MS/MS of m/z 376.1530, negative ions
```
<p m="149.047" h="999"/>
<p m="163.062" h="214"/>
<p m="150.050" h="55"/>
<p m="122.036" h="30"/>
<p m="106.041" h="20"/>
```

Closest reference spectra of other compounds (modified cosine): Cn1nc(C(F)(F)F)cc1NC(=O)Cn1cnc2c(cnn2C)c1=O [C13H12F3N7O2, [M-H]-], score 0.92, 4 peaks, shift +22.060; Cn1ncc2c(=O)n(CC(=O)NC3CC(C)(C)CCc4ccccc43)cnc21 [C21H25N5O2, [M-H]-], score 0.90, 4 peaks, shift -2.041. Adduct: [M-H]-. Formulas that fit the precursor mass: C19H19N7O2 (+0.7 ppm), C12H29Cl2N5O4 (+1.6 ppm), C16H25F2N3O3S (+4.8 ppm), C19H21F6N (+6.5 ppm), C16H29ClN3O3P (-8.6 ppm); 86 CHNOPSFCl formulas within 10 ppm. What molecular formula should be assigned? C19H19N7O2. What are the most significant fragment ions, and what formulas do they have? 163.062 C7H7N4O-; 149.047 C6H5N4O-; 122.036 C5H4N3O-. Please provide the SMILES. Cc1cc(NC(=O)Cn2cnc3c(cnn3C)c2=O)n(Cc2ccccc2)n1. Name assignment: N-(1-benzyl-3-methyl-1H-pyrazol-5-yl)-2-{1-methyl-4-oxo-1H,4H,5H-pyrazolo[3,4-d]pyrimidin-5-yl}acetamide. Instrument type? Bruker timsTOF Pro 2. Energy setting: 40 eV. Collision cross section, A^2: 190.1.
